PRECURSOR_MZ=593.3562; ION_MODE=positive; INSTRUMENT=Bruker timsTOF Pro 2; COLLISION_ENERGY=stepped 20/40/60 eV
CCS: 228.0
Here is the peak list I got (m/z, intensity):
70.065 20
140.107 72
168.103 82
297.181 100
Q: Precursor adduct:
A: [2M+H]+
Q: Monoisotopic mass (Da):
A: 296.1736
Q: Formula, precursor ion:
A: C30H49N4O8+
Q: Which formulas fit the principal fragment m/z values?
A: 297.181 C15H25N2O4+; 168.103 C9H14NO2+; 140.107 C8H14NO+
Q: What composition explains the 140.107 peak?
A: C8H14NO+
Q: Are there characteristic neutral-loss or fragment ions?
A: 70.065 = pyrrolinium (proline/pyrrolidine immonium)
Q: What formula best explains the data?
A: C15H24N2O4
Q: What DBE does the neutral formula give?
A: 5
Q: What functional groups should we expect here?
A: carboxylic acid; amide; piperidine; pyrrolidine
Q: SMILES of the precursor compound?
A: CCCC(=O)N1CCCC1C(=O)N1CCCC(C(=O)O)C1
